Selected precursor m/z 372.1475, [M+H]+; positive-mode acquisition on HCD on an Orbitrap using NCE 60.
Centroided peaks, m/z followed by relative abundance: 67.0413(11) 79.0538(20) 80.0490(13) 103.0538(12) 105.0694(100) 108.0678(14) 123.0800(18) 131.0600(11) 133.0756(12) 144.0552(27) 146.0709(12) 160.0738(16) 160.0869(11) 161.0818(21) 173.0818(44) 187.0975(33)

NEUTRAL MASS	371.1416
FORMULA	C18H21N5O2S
GROUPS	sulfonamide, benzene ring
SMILES	Cc1ccc(C)c(S(=O)(=O)NCCNc2ccc(-n3cccc3)nn2)c1
